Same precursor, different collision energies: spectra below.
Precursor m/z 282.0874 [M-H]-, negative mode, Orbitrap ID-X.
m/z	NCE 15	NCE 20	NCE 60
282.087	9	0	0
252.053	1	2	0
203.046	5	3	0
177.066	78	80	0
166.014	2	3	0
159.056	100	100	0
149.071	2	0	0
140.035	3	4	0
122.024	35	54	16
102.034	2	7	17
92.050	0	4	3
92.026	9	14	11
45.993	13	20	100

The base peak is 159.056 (C9H7N2O-) when the collision energy is low and 45.993 (NO2-) when it is high.
Assign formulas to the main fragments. 177.066 C9H9N2O2-; 159.056 C9H7N2O-; 122.024 C6H4NO2-; 102.034 C7H4N-; 45.993 NO2-. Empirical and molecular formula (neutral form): C15H13N3O3. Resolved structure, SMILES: CN1C(=O)c2ccccc2NC1c1ccc([N+](=O)[O-])cc1.
